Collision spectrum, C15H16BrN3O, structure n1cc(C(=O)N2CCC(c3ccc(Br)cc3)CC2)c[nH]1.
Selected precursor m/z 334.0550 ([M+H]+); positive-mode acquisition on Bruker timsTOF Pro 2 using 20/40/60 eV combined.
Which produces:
peak_mz    norm. int. Ion
84.082     22         C5H10N+
95.024     978        C4H3N2O+
128.062    24         C10H8+
129.070    152        C10H9+
168.965    76         C7H6Br+
240.039    394        C11H15BrN+
334.055    999        C15H17BrN3O+
Ion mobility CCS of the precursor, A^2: 177.6
